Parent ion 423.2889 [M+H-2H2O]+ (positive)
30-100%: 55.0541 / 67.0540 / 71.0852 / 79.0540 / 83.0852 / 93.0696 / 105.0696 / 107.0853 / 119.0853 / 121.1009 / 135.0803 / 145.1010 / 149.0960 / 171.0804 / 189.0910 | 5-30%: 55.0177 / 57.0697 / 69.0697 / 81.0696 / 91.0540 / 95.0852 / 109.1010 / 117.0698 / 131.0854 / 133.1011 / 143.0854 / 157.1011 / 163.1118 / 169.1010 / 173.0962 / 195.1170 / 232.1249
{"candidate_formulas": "C23H43ClN4O3 (+0.8 ppm), C28H42O5 (-1.0 ppm), C29H43FOS (+1.9 ppm); 34 CHNOPSFCl formulas within 5 ppm", "formula": "C28H42O5", "precursor_ion": "C28H39O3+", "np_class": "Terpenoids > Steroids > Ergostane steroids", "name": "3,5,9,23-Tetrahydroxy-18,22-cycloergosta-6,8(14)-dien-11-one", "smiles": "CC(C)C(C)C(O)C1CC23CC(=O)C4(O)C(=C2CCC3C1C)C=CC1(O)CC(O)CCC14C", "main_genus": "Aspergillus", "instrument": "Orbitrap ID-X", "collision_energy": "60% (normalized)"}
